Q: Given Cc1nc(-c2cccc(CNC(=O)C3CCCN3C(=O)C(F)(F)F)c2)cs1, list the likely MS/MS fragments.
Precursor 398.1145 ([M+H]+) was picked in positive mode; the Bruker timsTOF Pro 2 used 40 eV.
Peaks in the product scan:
TALL (>30%): m/z 188.053
MEDIUM (5-30%): m/z 147.027, 166.048 [C6H7F3NO+]
Ion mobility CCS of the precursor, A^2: 180.6
